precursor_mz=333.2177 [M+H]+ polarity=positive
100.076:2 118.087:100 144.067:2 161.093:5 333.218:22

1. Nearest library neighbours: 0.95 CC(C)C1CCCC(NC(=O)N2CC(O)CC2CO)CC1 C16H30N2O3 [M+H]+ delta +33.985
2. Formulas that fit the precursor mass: C19H28N2O3 (+1.3 ppm), C19H31ClF2 (+6.6 ppm), C15H24N8O (+9.4 ppm); 18 CHNOPSFCl formulas within 10 ppm
3. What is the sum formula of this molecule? C19H28N2O3
4. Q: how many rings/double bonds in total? 7
5. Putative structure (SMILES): O=C(NC(Cc1ccccc1)C1CCCC1)N1CCOC(CO)C1
6. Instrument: Bruker timsTOF Pro 2
7. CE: 20 eV
8. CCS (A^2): 176.5
